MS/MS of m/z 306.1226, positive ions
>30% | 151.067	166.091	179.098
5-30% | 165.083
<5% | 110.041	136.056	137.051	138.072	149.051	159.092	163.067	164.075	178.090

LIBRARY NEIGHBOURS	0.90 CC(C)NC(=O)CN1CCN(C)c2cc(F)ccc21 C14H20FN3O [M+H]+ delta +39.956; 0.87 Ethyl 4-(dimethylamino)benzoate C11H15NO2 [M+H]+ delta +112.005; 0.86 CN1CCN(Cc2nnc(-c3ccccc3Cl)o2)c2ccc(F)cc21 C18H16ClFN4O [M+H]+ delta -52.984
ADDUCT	[M+H]+
FORMULA	C13H15F4N3O
PRECURSOR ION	C13H16F4N3O+
GROUPS	amide; aniline nitrogen; benzene ring; trifluoromethyl; aryl fluoride
SMILES	CN1CCN(CC(=O)NCC(F)(F)F)c2ccc(F)cc21
INSTRUMENT	Bruker timsTOF Pro 2
COLLISION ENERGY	40 eV
CCS	162.4
